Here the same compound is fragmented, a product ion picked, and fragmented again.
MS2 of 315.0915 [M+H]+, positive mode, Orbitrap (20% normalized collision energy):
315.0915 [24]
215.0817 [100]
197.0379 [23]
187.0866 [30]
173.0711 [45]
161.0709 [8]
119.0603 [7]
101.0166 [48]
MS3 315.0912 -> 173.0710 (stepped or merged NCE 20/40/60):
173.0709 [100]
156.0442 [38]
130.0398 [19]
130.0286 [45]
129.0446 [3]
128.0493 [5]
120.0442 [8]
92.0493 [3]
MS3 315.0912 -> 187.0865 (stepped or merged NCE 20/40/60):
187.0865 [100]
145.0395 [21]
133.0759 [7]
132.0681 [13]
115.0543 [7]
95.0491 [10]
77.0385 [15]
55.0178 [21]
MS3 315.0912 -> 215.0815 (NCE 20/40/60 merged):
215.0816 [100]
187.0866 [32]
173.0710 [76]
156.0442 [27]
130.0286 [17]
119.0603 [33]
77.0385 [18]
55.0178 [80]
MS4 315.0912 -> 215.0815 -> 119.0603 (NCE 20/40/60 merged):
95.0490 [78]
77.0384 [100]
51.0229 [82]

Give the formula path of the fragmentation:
C15H15N4O2S+ -(C5H6N2OS)-> C10H9N2O+
C15H15N4O2S+ -(C4H4N2OS)-> C11H11N2O+
C15H15N4O2S+ -(C3H4N2S)-> C12H11N2O2+ -(C5H4O2)-> C7H7N2+
{"formula": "C15H14N4O2S", "smiles": "O=C(CCCc1nc(-c2ccccc2)no1)Nc1nccs1"}
